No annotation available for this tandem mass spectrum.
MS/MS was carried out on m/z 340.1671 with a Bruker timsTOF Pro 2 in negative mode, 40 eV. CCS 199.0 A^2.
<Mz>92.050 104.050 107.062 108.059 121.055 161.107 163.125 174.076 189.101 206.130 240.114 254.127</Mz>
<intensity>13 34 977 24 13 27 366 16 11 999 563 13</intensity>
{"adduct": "[M-H]-", "formula": "C19H23N3O3", "smiles": "CC(C)Cn1ncc(C(=O)NCc2ccc(C(=O)O)cc2)c1C1CC1", "name": "4-({[5-cyclopropyl-1-(2-methylpropyl)-1H-pyrazol-4-yl]formamido}methyl)benzoic acid"}
